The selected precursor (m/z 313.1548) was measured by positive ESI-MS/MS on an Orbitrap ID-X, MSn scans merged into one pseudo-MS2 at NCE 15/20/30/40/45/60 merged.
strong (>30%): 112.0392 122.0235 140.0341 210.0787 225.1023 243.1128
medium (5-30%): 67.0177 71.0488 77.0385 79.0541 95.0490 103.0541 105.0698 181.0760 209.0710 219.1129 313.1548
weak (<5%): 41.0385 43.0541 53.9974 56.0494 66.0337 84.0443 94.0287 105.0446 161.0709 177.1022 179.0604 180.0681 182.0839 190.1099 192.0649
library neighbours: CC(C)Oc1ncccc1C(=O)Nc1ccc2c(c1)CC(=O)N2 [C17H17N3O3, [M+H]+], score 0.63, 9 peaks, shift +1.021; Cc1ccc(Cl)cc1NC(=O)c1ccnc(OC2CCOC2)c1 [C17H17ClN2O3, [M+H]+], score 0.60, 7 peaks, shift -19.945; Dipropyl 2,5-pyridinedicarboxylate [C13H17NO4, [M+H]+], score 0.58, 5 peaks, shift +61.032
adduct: [M+H]+
formula: C18H20N2O3
precursor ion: C18H21N2O3+
fragments: 243.1128 C14H15N2O2+; 225.1023 C14H13N2O+; 122.0235 C6H4NO2+
diagnostic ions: 77.0385 = phenyl
smiles: Cc1ccc(NC(=O)c2cccnc2OC2CCOC2)cc1C
name: N-(3,4-dimethylphenyl)-2-(oxolan-3-yloxy)pyridine-3-carboxamide
